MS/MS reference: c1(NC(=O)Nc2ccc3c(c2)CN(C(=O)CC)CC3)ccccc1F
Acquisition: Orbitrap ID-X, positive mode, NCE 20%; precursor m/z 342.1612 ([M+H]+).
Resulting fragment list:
- Minor: 175.0867
- Moderate: 112.0556, 286.1353
- Major: 231.1129, 342.1610
